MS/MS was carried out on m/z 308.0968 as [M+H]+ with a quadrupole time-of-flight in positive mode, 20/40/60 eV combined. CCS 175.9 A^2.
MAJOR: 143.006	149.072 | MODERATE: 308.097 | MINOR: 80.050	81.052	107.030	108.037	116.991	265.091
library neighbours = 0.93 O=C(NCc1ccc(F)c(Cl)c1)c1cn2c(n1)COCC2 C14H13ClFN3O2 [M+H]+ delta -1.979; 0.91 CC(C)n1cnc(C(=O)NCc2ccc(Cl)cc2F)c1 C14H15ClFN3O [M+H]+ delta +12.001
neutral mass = 307.0888
formula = C15H15ClFN3O
fragments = 149.072 C8H9N2O+, 143.006 C7H5ClF+, 107.030 C7H4F+
smiles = c1(C2CC2)cc(C(=O)NCc2ccc(F)c(Cl)c2)nn1C
